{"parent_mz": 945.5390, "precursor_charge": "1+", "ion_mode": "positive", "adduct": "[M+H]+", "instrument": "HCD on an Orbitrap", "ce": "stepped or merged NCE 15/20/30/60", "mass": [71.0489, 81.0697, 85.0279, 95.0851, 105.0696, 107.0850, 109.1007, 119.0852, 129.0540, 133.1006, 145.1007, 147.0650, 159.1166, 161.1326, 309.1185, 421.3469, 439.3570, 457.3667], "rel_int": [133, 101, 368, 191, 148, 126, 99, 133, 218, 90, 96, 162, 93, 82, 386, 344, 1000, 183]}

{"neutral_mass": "944.5345", "formula": "C48H80O18", "fragments": "439.3570 C30H47O2+, 421.3469 C30H45O+, 85.0279 C4H5O2+", "name": "Nepasaikosaponin k", "smiles": "C(OC1OC(CO)C(O)C(O)C1O)C1OC(OC2CCC3(C)C(CCC4(C)C3CC=C3C5CC(C)(C)CCC5(CO)C(O)CC34C)C2(C)CO)C(O)C(O)C1OC1OC(C)C(O)C(O)C1O"}
